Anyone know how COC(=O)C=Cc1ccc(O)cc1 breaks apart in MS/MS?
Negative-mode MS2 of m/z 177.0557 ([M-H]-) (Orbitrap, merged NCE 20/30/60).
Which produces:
strong (>30%): 117.034 [C8H5O-] 177.055 [C10H9O3-] 145.029 [C9H5O2-]
medium (5-30%): 118.042 [C8H6O-] 121.029 162.032 [C9H6O3-]
weak (<5%): 133.029 [C8H5O2-] 123.045
